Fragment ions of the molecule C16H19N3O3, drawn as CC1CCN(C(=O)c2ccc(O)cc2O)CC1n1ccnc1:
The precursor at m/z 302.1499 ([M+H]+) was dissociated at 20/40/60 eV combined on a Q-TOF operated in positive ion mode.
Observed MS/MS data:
strong (>30%): 98.097 137.024 166.134 302.150
medium (5-30%): 81.033 234.113
weak (<5%): 69.045 69.070
